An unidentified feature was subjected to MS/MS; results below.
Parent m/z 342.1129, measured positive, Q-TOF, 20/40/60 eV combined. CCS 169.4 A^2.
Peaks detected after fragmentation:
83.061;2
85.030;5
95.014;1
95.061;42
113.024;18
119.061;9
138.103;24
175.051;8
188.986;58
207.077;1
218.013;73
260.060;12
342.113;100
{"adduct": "[M+H]+", "neutral_mass": "341.1045", "precursor_ion": "C14H20N3O5S+", "fragments": "218.013 C7H8NO5S+, 188.986 C6H5O5S+, 138.103 C7H12N3+, 113.024 C5H5O3+, 95.061 C5H7N2+", "formula": "C14H19N3O5S", "rdbe": "7", "groups": "ester; methoxy; sulfonamide; furan; pyrazole", "smiles": "COC(=O)c1ccc(S(=O)(=O)N(Cc2cnn(C)c2)C(C)C)o1"}
